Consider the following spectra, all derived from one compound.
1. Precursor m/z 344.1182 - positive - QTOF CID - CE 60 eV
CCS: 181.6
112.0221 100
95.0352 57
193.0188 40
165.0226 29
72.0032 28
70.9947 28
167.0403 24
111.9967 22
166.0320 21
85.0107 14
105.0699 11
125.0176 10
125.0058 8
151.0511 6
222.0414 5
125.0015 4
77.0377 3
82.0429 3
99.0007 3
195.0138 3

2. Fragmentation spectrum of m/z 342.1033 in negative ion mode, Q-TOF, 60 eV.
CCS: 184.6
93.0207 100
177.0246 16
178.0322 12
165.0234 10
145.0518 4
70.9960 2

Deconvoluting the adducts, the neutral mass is 343.1109 from 344.1182 as [M+H]+; 343.1106 from 342.1033 as [M-H]-.
1. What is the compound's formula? C16H17N5O2S
2. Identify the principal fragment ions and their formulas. from the [M-H]- precursor, 177.0246 C7H5N4S-; 165.0234 C6H5N4S-
3. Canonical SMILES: COc1ccccc1CCNC(=O)c1sc(-c2nnc[nH]2)nc1C
